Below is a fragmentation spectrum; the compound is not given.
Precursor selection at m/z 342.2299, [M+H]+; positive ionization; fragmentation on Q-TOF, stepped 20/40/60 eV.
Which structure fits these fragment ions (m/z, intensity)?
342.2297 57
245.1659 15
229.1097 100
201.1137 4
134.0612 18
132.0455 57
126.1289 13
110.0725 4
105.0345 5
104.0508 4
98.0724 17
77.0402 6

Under [M+H]+, neutral M equals 342.2299 - 1.0073 = 341.2226 Da.
16 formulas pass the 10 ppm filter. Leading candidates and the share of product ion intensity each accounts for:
C17H32N3O2P -1.7 ppm, 69%
C19H27N5O +3.1 ppm, 100%
C14H27F4N5 +6.9 ppm, 83%
C18H31NO5 +7.0 ppm, 66%
Anyone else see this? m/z 134.0612 fits C8H8NO+ from C19H27N5O but nothing from C14H27F4N5.
Formula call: C19H27N5O | +3.1 ppm | RDBE 9
Interpreting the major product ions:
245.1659 C15H21N2O+, loss of C4H7N3
229.1097 C12H13N4O+, loss of C7H15N
201.1137 C11H13N4+, loss of C8H15NO
134.0612 C8H8NO+, loss of C11H20N4
132.0455 C8H6NO+, loss of C11H22N4
110.0725 C5H8N3+, loss of C14H20N2O
105.0345 C7H5O+, loss of C12H23N5; benzoyl
98.0724 C4H8N3+, loss of C15H20N2O
77.0402 C6H5+, loss of C13H23N5O; phenyl
Proposed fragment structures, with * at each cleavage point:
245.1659 *CNc1ccccc1C(=O)N1CC(C)CC(C)C1
229.1097 *C(=O)c1ccccc1NCc1nnc(C)n1C
201.1137 *c1ccccc1NCc1nnc(C)n1C
134.0612 *CNc1ccccc1C(*)=O
Confirmed: Cc1nnc(CNc2ccccc2C(=O)N2CC(C)CC(C)C2)n1C (C19H27N5O).
